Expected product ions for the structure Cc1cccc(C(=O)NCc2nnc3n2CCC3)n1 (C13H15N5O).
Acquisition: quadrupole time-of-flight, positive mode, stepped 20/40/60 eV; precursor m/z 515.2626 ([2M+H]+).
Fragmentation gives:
strong (>30%): 258.134
medium (5-30%): 110.074 122.072
weak (<5%): 94.066 110.082 149.071
